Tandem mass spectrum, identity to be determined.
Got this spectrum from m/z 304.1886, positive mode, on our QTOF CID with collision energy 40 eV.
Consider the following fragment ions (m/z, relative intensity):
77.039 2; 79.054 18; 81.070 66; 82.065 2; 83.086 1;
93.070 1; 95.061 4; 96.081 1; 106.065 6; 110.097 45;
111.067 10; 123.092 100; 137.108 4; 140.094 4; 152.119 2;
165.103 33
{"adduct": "[M+H]+", "formula": "C14H21N7O", "smiles": "Cc1nc(C2(NCc3nnnn3C3CC3)CCCCC2)no1"}
